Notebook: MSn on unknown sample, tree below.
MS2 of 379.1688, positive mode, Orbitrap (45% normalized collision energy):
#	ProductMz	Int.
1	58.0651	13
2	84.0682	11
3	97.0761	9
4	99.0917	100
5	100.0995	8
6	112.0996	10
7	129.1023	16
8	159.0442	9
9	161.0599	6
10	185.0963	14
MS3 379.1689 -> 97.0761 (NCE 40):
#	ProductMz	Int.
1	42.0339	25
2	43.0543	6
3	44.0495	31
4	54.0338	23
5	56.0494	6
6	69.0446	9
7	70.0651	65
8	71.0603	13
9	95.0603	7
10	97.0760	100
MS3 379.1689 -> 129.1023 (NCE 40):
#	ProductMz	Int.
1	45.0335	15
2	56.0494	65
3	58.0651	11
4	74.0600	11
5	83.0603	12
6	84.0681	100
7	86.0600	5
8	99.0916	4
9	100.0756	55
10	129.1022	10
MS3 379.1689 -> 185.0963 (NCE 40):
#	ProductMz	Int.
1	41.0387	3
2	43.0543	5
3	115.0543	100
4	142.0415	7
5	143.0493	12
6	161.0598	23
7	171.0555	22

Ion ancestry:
C19H27N2O4S+ -(C14H18O4S)-> C5H9N2+
C19H27N2O4S+ -(C13H14O3S)-> C6H13N2O+
C19H27N2O4S+ -(C6H14N2O3S)-> C13H13O+
{"adduct": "[M+H]+", "formula": "C19H26N2O4S", "smiles": "CCCOc1ccc2cc(S(=O)(=O)N3CCN(CCO)CC3)ccc2c1"}
